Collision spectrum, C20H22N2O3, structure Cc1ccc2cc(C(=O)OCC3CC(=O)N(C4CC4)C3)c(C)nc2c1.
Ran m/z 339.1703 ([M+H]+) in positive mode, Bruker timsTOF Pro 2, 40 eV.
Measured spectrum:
Tall (over 30%): 156.081 [C11H10N+]	184.076 [C12H10NO+]	202.087 [C12H12NO2+] | Short (up to 5%): 129.071	158.097 [C11H12N+]	339.172 [C20H23N2O3+]
